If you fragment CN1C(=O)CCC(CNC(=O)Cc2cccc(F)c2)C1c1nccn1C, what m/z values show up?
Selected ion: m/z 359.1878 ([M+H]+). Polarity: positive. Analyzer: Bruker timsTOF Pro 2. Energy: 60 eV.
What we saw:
80.0505   91, 81.0585   111, 83.0615   230 "C4H7N2+", 95.0618   303, 96.0818   917 "C6H10N+", 109.0458   198 "C7H6F+", 118.0535   166, 120.0689   124, 121.0770   549, 124.0763   805, 132.0692   72, 133.0769   1000, 135.0923   434, 147.0925   469, 163.0873   248, 175.0880   127
CCS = 182.3
